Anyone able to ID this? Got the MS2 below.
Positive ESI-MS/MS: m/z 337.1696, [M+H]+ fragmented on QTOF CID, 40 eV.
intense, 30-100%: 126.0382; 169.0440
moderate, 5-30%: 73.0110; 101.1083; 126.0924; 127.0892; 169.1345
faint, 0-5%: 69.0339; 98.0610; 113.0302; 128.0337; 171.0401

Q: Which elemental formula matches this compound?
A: C16H24N4O2S
Q: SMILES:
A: Cc1cnc(CCNC(=O)N2CCCN(C(=O)C3CC3)CC2)s1
